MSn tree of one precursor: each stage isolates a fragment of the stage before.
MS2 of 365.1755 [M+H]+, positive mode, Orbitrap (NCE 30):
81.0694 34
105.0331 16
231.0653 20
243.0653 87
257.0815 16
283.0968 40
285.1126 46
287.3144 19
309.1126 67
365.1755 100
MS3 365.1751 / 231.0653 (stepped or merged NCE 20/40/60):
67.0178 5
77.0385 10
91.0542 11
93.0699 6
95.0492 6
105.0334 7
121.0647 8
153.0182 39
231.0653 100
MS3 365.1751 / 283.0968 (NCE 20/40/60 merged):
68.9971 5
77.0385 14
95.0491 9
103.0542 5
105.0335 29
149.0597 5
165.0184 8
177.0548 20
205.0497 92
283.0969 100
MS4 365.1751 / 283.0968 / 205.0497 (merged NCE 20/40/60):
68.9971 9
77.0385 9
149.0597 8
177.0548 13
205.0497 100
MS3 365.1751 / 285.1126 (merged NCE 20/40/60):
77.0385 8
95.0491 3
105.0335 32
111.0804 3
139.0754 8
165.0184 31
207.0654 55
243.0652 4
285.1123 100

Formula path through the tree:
C23H25O4+, minus C10H14 gives C13H11O4+
C23H25O4+, minus C6H10 gives C17H15O4+
C23H25O4+, minus C6H8 gives C17H17O4+
FORMULA	C23H24O4
CLASS	Benzene and substituted derivatives / Benzophenones
NP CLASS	Polyketides / Phloroglucinols
SMILES	CC12CCC3C1C(c1c(cc(O)c(C(=O)c4ccccc4)c1O)O2)C3(C)C
NAME	Clusiacyclol A
REPORTED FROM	Clusia multiflora
